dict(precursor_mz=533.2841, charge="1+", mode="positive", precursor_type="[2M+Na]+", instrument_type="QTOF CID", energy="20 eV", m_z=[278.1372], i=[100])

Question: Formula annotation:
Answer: C13H21NO4
Question: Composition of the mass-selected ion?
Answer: C26H42N2NaO8+
Question: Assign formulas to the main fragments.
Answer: 278.1372 C13H21NNaO4+
